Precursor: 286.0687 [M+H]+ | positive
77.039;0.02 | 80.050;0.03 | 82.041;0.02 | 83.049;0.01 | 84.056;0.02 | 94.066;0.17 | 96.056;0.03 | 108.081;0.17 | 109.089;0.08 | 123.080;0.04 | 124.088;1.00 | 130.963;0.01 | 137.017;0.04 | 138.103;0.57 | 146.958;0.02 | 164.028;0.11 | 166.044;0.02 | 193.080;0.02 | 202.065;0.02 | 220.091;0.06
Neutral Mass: 285.0606
Formula: C11H15N3O2S2
Smiles: CC(C)(C)c1cc(NS(=O)(=O)c2cccs2)[nH]n1
Instrument: Bruker timsTOF Pro 2
Collision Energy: 40 eV
Ccs: 166.0
